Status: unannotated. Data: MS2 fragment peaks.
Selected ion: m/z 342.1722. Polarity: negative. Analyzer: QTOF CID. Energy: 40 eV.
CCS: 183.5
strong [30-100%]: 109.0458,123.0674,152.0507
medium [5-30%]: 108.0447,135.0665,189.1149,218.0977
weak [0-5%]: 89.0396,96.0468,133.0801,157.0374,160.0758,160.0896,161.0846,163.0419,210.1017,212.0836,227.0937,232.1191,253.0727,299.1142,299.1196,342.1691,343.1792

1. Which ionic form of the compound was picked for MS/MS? [M-H]-
2. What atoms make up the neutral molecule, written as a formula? C18H22FN5O
3. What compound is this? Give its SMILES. n1cnc(NC)cc1N1CCCC1CNC(=O)c1cc(F)ccc1C
